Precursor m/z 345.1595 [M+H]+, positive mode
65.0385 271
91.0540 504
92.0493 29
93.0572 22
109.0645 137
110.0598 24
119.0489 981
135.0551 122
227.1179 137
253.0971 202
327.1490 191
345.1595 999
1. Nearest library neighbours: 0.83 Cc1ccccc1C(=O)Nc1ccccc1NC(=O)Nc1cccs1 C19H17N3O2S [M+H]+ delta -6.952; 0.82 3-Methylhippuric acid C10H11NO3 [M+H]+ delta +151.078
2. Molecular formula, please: C22H20N2O2
3. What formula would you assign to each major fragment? 327.1490 C22H19N2O+; 253.0971 C15H13N2O2+; 227.1179 C14H15N2O+; 135.0551 C7H7N2O+; 119.0489 C8H7O+; 91.0540 C7H7+
4. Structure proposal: O=C(Nc1cccc(NC(=O)Cc2ccccc2)c1)c1ccccc1C
5. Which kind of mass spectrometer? Orbitrap ID-X, MSn scans merged into one pseudo-MS2
6. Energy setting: NCE 20/30/40/60 merged
